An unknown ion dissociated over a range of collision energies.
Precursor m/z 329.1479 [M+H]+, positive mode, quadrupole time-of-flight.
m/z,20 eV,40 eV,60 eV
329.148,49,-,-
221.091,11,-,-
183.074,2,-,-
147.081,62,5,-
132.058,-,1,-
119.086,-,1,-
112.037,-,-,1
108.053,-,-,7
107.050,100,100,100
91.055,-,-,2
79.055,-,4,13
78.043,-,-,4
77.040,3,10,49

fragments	221.091 C9H12F3N2O+
formula	C16H19F3N2O2
smiles	O=C1C(N(Cc2cccc(O)c2)C2CC2)CCN1CC(F)(F)F
name	3-{cyclopropyl[(3-hydroxyphenyl)methyl]amino}-1-(2,2,2-trifluoroethyl)pyrrolidin-2-one
